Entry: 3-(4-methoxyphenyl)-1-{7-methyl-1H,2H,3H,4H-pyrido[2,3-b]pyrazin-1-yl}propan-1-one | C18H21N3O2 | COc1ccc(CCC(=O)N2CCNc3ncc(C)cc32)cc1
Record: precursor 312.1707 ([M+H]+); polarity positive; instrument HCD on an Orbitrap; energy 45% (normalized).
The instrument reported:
121.0644 = 36; 135.0793 = 3; 148.0865 = 4; 149.0944 = 5; 150.1021 = 100
